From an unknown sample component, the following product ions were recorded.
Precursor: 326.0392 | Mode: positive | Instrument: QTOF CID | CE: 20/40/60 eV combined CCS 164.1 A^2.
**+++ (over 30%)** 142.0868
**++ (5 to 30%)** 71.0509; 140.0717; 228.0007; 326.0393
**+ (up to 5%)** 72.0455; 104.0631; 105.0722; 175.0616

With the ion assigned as [M+H]+, the free molecule has mass 326.0392 - 1.0073 = 325.0319.
The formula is C14H16BrNO3 (+1.7 ppm, RDBE 7).
Fragment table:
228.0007 C9H11BrNO+, loss of C5H6O2
142.0868 C7H12NO2+, loss of C7H5BrO
140.0717 C7H10NO2+, loss of C7H7BrO
72.0455 C3H6NO+, loss of C11H11BrO2
71.0509 C4H7O+, loss of C10H10BrNO2
Answer: C14H16BrNO3, O=C(C1CCCO1)N1CCOc2cc(Br)ccc2C1
